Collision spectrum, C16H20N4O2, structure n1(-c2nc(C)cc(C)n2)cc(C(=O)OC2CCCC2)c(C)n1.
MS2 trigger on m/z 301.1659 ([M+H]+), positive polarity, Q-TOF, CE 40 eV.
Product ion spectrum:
233.104 999 C11H13N4O2+
107.061 414 C6H7N2+
189.114 370 C10H13N4+
146.084 224 C9H10N2+
215.093 201 C11H11N4O+
172.087 119 C10H10N3+
148.087 102
161.108 66
109.040 50 C5H5N2O+
125.071 46 C6H9N2O+
67.029 40
159.092 39
145.076 30 C9H9N2+
66.034 27 C4H4N+
80.049 22
